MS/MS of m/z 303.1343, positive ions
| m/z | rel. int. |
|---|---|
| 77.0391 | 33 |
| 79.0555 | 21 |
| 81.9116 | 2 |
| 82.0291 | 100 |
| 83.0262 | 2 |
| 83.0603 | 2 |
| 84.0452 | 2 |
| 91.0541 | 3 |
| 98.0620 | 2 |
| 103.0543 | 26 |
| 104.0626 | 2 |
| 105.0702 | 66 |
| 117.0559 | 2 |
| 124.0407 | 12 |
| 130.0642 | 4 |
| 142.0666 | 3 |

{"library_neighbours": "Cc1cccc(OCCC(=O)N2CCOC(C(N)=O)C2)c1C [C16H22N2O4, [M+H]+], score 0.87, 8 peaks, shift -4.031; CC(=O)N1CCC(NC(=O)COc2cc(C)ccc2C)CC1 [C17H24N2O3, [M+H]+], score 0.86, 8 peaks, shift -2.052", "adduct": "[M+H]+", "formula": "C16H18N2O4", "precursor_ion": "C16H19N2O4+", "diagnostic_ions": "91.0541 = benzyl/tropylium, 77.0391 = phenyl", "smiles": "Cc1noc(C)c1C(=O)N(CCc1ccccc1)CC(=O)O", "instrument": "Bruker timsTOF Pro 2", "collision_energy": "60 eV", "ccs": "163.8"}
